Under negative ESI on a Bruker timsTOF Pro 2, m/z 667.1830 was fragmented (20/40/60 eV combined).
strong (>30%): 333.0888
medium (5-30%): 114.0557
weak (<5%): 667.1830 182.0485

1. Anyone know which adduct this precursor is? [2M-H]-
2. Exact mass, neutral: 334.0963
3. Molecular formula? C14H17F3N2O2S
4. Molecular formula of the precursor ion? C28H33F6N4O4S2-
5. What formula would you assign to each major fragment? 333.0888 C14H16F3N2O2S-, 114.0557 C5H8NO2-
6. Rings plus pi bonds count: 6
7. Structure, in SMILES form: O=C(O)C1CC1CN1CCCC(c2nc(C(F)(F)F)cs2)C1
